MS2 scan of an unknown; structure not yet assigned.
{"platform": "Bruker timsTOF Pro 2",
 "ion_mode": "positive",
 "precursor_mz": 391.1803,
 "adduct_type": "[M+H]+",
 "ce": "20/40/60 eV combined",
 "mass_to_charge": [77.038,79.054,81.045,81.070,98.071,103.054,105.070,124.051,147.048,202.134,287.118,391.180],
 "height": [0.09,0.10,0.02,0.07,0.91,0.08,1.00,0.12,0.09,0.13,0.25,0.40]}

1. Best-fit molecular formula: C19H26N4O3S
2. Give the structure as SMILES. Cc1cn(C(C)c2ccccc2)nc1NC(=O)NCC1CCS(=O)(=O)CC1
3. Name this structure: 1-[(1,1-dioxo-1lambda6-thian-4-yl)methyl]-3-[4-methyl-1-(1-phenylethyl)-1H-pyrazol-3-yl]urea
